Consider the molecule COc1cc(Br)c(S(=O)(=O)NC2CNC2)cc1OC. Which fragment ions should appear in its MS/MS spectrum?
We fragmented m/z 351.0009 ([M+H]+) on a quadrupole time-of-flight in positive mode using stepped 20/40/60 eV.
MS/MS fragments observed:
**> 30 %** 351.0007 262.9370 214.9703
**5–30 %** 108.0571 171.9520 228.9862 156.0246 278.9312 333.9736 107.0485 78.0476 321.9750
